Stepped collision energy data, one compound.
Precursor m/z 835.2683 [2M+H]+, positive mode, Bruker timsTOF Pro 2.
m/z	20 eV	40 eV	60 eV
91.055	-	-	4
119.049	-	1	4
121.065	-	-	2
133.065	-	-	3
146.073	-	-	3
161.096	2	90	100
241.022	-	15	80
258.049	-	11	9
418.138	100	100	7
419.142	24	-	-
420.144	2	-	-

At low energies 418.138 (C21H19F3N3O3+) dominates the spectrum; 161.096 (C11H13O+) does so at high energies.
{"fragments": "418.138 C21H19F3N3O3+; 258.049 C10H7F3N3O2+; 241.022 C10H4F3N2O2+; 161.096 C11H13O+", "formula": "C21H18F3N3O3", "smiles": "N(CC1(c2ccccc2OC)CC1)C(=O)c1cccc(-c2noc(C(F)(F)F)n2)c1", "name": "N-{[1-(2-methoxyphenyl)cyclopropyl]methyl}-3-[5-(trifluoromethyl)-1,2,4-oxadiazol-3-yl]benzamide"}
